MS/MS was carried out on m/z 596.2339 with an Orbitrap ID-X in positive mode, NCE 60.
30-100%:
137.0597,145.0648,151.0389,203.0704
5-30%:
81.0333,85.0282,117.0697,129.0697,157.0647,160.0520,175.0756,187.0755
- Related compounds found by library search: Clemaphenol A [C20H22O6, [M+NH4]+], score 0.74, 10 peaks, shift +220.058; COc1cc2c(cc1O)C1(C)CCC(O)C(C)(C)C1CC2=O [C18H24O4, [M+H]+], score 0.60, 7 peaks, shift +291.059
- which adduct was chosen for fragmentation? [M+NH4]+
- Neutral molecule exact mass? 578.1999
- Write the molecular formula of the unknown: C28H34O13
- Write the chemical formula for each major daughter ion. 151.0389 C8H7O3+, 145.0648 C10H9O+, 137.0597 C8H9O2+
- Class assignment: Lignans, neolignans and related compounds > Lignan glycosides
- Propose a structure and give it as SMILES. COc1cc(C2OCC3(OC(C)=O)C(c4ccc(OC5OC(CO)C(O)C(O)C5O)c(OC)c4)OCC23)ccc1O
- Compound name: 8-Hydroxypinoresinol-acetat
- Most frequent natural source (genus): Olea
